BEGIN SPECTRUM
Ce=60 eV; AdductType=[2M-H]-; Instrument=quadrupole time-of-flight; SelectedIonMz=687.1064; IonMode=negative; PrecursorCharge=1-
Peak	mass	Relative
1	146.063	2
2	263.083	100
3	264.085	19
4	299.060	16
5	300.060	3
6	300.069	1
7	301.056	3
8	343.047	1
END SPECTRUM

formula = C17H13ClN2O4
smiles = O=C1CCc2cc(C(=O)Nc3ccc(Cl)c(C(=O)O)c3)ccc2N1
